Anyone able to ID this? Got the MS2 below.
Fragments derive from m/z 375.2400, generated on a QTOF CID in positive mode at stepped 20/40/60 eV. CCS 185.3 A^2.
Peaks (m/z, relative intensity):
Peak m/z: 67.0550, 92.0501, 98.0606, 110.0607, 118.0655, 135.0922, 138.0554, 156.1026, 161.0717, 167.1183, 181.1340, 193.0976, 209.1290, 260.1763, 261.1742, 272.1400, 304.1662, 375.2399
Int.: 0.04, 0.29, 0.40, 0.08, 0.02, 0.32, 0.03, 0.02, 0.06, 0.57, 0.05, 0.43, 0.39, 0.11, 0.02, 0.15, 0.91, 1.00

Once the [M+H]+ adduct is accounted for, M = 375.2400 - 1.0073 = 374.2327 Da.
32 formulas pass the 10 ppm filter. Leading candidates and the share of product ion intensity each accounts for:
C20H30N4O3 +2.5 ppm, 99%
C15H31ClN8O +4.8 ppm, 94%
C14H31N8O2P +5.2 ppm, 98%
C13H27FN10O2 +6.6 ppm, 98%
Coverage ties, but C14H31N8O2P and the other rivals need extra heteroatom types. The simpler C20H30N4O3 is right (+2.5 ppm; RDBE 8).
Given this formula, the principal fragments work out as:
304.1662 C16H22N3O3+, loss of pyrrolidine (C4H9N)
272.1400 C15H18N3O2+, loss of C5H13NO
260.1763 C15H22N3O+, loss of C5H9NO2
209.1290 C11H17N2O2+, loss of C9H14N2O
193.0976 C10H13N2O2+, loss of C10H18N2O
167.1183 C9H15N2O+, loss of C11H16N2O2
135.0922 C8H11N2+, loss of C12H20N2O3
98.0606 C5H8NO+, loss of C15H23N3O2
92.0501 C6H6N+, loss of C14H25N3O3
Proposed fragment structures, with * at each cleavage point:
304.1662 *C(=O)N1CCC(C(=O)N(CCOC)Cc2ccccn2)CC1
272.1400 *CCN(Cc1ccccn1)C(=O)C1CCN(C(*)=O)CC1
209.1290 *C(=O)C1CCN(C(=O)N2CCCC2)CC1
193.0976 *C(=O)N(CCOC)Cc1ccccn1
Top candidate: N-(2-methoxyethyl)-N-[(pyridin-2-yl)methyl]-1-(pyrrolidine-1-carbonyl)piperidine-4-carboxamide, C20H30N4O3, SMILES COCCN(Cc1ccccn1)C(=O)C1CCN(C(=O)N2CCCC2)CC1
